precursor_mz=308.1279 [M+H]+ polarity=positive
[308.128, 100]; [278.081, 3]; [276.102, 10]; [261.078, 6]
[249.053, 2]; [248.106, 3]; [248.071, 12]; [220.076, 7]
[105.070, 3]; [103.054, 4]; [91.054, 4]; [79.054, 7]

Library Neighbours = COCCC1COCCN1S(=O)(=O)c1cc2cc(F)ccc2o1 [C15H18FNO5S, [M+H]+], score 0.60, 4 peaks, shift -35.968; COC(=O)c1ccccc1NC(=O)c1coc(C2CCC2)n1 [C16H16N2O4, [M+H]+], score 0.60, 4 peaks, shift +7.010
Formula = C19H17NO3
Groups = ester; methoxy; benzene ring; pyridine
Smiles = CCc1ccc(-n2cc(C(=O)OC)c3ccccc3c2=O)cc1
Instrument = Orbitrap ID-X
Collision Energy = merged NCE 20/45/60
